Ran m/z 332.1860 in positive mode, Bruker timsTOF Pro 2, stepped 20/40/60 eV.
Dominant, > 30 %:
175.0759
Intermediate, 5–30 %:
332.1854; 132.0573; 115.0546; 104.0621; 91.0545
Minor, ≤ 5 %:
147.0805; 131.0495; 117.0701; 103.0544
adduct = [M+H]+
neutral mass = 331.1784
precursor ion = C19H26NO4+
diagnostic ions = 91.0545 = benzyl/tropylium
formula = C19H25NO4
smiles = COc1ccc(C(=O)NC2CC(O)C23CCOCC3)cc1C1CC1
